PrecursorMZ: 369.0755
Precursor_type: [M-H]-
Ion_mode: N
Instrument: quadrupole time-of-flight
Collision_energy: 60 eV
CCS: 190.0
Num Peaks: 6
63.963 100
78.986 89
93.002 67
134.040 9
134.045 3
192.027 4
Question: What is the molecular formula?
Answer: C16H19FN2O3S2
Question: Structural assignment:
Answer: CCS(=O)(=O)CC(C)NC(=O)c1cnc(Cc2ccc(F)cc2)s1
Question: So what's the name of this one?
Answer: N-[1-(ethanesulfonyl)propan-2-yl]-2-[(4-fluorophenyl)methyl]-1,3-thiazole-5-carboxamide
